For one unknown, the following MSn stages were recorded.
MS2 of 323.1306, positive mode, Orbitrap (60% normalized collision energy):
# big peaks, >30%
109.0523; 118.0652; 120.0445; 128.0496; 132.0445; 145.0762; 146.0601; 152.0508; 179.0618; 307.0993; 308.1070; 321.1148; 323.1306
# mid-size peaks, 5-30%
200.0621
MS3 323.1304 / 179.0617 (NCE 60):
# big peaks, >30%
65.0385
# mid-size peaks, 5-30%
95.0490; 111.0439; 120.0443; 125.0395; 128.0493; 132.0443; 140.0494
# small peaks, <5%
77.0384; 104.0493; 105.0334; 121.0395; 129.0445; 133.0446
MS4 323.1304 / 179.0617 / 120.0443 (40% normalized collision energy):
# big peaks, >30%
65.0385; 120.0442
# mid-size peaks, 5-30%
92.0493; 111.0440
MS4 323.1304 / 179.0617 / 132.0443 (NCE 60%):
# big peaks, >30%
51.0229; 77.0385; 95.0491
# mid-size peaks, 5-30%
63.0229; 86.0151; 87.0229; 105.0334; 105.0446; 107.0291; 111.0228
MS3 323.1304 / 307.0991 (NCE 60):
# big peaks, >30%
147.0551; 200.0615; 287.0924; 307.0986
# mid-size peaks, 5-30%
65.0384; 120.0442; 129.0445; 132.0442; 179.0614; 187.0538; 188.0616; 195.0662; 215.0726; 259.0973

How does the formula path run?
C18H16FN4O+, minus CH4 gives C17H12FN4O+
adduct	[M+H]+
formula	C18H15FN4O
smiles	Oc1ccc(Nc2nc(N3CCc4ccccc43)ncc2F)cc1
